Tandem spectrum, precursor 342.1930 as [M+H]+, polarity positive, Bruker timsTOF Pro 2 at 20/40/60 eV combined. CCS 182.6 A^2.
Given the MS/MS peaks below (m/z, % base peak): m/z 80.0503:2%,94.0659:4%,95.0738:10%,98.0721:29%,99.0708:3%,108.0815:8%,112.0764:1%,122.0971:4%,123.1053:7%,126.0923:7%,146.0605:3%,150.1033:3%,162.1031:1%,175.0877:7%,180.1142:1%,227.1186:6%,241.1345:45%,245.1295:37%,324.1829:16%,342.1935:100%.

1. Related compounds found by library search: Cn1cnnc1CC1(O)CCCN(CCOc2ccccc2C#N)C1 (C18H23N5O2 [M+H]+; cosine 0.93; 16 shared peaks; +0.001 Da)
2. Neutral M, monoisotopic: 341.1852
3. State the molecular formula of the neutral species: C18H23N5O2
4. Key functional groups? alcohol, tertiary amine, nitrile, benzene ring, piperidine
5. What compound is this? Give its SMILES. Cn1cnnc1CC1(O)CCCN(CCOc2ccc(C#N)cc2)C1
